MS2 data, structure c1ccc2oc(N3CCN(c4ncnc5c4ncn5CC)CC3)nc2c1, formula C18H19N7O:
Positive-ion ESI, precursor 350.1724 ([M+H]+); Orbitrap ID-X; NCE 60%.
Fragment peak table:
S (30-100%): 162.077; 190.108; 216.124
M (5-30%): 134.060; 135.066; 161.071; 188.093
W (0-5%): 44.049; 70.065; 119.035; 121.051; 147.066; 171.066; 187.086; 201.101; 217.120
